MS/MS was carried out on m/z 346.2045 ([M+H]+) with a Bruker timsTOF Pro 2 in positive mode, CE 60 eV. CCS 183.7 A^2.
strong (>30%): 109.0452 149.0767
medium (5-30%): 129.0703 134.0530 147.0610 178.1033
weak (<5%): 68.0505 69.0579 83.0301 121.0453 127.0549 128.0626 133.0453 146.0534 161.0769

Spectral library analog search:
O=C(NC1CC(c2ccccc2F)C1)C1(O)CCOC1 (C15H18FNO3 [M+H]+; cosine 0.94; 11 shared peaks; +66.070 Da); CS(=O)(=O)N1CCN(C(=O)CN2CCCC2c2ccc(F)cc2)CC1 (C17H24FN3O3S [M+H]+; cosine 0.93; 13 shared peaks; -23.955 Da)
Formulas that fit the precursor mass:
C18H24FN5O (+2.1 ppm), C17H29ClFN3O (-3.2 ppm), C19H33Cl2N (-5.2 ppm); 27 CHNOPSFCl formulas within 10 ppm
Which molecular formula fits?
C18H24FN5O
Key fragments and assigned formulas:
149.0767 C10H10F+; 147.0610 C10H8F+; 134.0530 C9H7F+; 129.0703 C10H9+; 109.0452 C7H6F+
Fingerprint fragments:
109.0452 = fluorobenzyl
Structure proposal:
Fc1cccc(C2CCCN2Cc2nnnn2CC2CCOCC2)c1
